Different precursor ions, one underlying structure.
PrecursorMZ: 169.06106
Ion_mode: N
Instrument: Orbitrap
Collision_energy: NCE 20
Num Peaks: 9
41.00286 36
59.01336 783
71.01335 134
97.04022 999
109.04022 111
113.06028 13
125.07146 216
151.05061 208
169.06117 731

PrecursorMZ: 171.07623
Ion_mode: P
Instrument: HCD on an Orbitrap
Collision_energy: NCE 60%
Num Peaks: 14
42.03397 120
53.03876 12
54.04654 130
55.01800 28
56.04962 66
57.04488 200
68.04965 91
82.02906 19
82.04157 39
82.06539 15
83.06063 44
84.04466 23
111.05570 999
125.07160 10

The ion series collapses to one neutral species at 170.0683 from 169.06106 as [M-H]-; 170.0690 from 171.07623 as [M+H]+.
FORMULA	C7H10N2O3
FRAGMENTS	from the [M+H]+ precursor, 111.05570 C5H7N2O+; 68.04965 C4H6N+; 57.04488 C2H5N2+; 54.04654 C4H6+; 42.03397 C2H4N+
SMILES	CC1=NNC(=O)C1CCC(=O)O
